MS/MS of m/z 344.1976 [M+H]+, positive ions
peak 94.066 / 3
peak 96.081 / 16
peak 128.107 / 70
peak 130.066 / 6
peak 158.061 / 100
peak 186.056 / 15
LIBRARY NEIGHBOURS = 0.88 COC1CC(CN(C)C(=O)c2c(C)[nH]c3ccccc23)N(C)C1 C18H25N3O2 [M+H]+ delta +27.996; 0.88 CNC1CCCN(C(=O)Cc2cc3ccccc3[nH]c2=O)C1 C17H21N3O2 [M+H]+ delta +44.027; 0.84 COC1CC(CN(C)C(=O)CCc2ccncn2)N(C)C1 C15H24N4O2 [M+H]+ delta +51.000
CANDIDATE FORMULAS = C10H27FN7O3P (+1.8 ppm), C19H25N3O3 (+2.1 ppm), C14H25F4N3O2 (+5.9 ppm); 40 CHNOPSFCl formulas within 10 ppm
FORMULA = C19H25N3O3
RDBE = 9
SMILES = COC1CC(CN(C)C(=O)Cc2cc3ccccc3[nH]c2=O)N(C)C1
NAME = N-{[(2S,4S)-4-methoxy-1-methylpyrrolidin-2-yl]methyl}-N-methyl-2-(2-oxo-1,2-dihydroquinolin-3-yl)acetamide
INSTRUMENT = Bruker timsTOF Pro 2
COLLISION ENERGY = 40 eV
CCS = 179.4
